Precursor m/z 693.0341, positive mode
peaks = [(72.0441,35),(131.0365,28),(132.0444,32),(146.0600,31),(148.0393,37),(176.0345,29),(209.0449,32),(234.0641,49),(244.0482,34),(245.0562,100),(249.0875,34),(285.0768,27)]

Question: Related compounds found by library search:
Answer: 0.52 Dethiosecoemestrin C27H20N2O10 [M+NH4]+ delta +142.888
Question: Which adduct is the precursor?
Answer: [M+H]+
Question: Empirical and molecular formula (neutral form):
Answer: C28H24N2O11S4
Question: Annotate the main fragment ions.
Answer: 249.0875 C12H13N2O4+; 245.0562 C12H9N2O4+; 72.0441 C3H6NO+
Question: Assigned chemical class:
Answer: Diphenylethers
Question: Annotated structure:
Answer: COc1ccc(C(=O)OC2C=COC=C3C2N2C(=O)C4(OC)SSSSC2(C(=O)N4C)C3O)cc1Oc1cc(C=O)ccc1O
Question: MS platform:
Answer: Orbitrap ID-X
Question: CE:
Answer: 60% (normalized)
